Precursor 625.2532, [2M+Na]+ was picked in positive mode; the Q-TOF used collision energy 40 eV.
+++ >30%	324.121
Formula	C17H19NO4
Fragments	324.121 C17H19NNaO4+
